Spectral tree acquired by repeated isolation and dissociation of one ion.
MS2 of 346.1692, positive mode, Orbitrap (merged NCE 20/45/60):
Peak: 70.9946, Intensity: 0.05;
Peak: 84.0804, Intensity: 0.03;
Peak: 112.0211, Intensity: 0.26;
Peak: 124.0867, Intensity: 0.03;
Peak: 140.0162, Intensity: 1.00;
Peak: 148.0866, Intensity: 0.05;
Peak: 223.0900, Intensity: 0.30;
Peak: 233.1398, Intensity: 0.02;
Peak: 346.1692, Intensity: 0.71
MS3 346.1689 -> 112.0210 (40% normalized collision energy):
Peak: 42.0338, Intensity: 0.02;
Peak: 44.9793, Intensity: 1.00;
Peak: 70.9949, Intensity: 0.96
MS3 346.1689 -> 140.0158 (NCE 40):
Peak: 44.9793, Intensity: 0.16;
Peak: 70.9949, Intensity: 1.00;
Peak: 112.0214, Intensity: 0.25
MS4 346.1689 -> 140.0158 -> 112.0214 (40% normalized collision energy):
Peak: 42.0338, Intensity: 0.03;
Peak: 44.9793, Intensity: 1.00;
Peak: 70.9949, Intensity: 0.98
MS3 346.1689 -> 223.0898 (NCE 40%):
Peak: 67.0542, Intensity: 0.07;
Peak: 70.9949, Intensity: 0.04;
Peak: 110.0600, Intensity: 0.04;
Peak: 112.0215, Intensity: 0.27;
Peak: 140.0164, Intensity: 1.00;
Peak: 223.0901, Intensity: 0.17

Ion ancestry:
C17H24N5OS+ -(C12H18N4O)-> C5H6NS+
C17H24N5OS+ -(C11H18N4)-> C6H6NOS+ -(CO)-> C5H6NS+
C17H24N5OS+ -(C6H9N3)-> C11H15N2OS+
Question: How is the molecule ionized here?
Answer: [M+H]+
Question: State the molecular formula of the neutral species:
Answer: C17H23N5OS
Question: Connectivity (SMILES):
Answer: Cc1cnc(N(C)C2CCCN(C(=O)c3sc(C)nc3C)C2)nc1
Question: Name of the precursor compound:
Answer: N-[1-(2,4-dimethyl-1,3-thiazole-5-carbonyl)piperidin-3-yl]-N,5-dimethylpyrimidin-2-amine
